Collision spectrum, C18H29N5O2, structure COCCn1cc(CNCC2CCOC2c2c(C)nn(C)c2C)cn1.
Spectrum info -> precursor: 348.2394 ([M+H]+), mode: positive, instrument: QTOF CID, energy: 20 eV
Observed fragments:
mz:111.092 ab:2 = C6H11N2+, mz:139.087 ab:38 = C7H11N2O+, mz:168.114 ab:13 = C8H14N3O+, mz:181.134 ab:100 = C10H17N2O+, mz:193.134 ab:6 = C11H17N2O+, mz:249.172 ab:9, mz:319.213 ab:4 = C17H27N4O2+, mz:348.240 ab:66 = C18H30N5O2+
Ion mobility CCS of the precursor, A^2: 172.8
